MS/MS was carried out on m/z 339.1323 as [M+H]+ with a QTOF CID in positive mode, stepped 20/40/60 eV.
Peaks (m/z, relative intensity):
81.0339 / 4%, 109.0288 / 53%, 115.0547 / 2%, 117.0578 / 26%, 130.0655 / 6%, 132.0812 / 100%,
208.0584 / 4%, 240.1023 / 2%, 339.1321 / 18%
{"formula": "C17H17F3N2O2", "precursor_ion": "C17H18F3N2O2+", "fragments": "208.0584 C8H9F3NO2+, 132.0812 C9H10N+, 130.0655 C9H8N+, 117.0578 C8H7N+, 109.0288 C6H5O2+, 81.0339 C5H5O+", "smiles": "FC(F)(F)CN(C(=O)c1coc(C)c1)C1CCCc2cccnc21"}
